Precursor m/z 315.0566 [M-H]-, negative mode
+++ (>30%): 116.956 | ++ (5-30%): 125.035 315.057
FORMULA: C13H17ClN2O3S
PRECURSOR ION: C13H16ClN2O3S-
FRAGMENTS: 116.956 C4H2ClS-
SMILES: COC(=O)N1CCC(CNC(=O)c2ccc(Cl)s2)CC1
INSTRUMENT: Orbitrap ID-X
COLLISION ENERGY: 20% (normalized)
